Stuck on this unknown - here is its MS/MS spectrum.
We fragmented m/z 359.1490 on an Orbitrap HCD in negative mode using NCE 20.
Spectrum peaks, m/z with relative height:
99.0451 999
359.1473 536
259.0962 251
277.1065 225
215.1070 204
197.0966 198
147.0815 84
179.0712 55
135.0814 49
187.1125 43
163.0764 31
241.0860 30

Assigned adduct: [M-H]-. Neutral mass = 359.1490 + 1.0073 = 360.1563 Da.
My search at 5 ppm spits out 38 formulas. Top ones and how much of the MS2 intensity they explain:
C21H25FO2S +1.0 ppm, 96%
C13H21FN6O5 +1.5 ppm, 100%
C20H24O6 -2.8 ppm, 100%
C16H20N6O4 +4.6 ppm, 100%
C13H24N6O4S -4.7 ppm, 100%
Parsimony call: C20H24O6 (-2.8 ppm, RDBE 9) beats C16H20N6O4, which covers the fragments equally but needs more heteroatom kinds.
Peak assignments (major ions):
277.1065 C15H17O5-, loss of C5H6O
259.0962 C15H15O4-, loss of C5H8O2
241.0860 C15H13O3-, loss of C5H10O3
215.1070 C14H15O2-, loss of C6H8O4
197.0966 C14H13O-, loss of C6H10O5
187.1125 C13H15O-, loss of C7H8O5
99.0451 C5H7O2-, loss of C15H16O4
Substructures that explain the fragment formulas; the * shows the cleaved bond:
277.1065 *OC1C(C)=CC(=O)C=C(C)CC2OC(=O)C(=C)C2C1O
259.0962 *C1C(C)=CC(=O)C=C(C)CC2OC(=O)C(=C)C2C1O
241.0860 *C1C(C)=CC(=O)C=C(C)CC2OC(=O)C(=C)C2C1*
99.0451 *OC(=O)C(C)=CC
What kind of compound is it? Lipids and lipid-like molecules > Prenol lipids > Terpene lactones
Candidate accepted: C1(OC(=O)C(C)=CC)C(C)=CC(=O)C=C(C)CC2OC(=O)C(=C)C2C1O, C20H24O6.
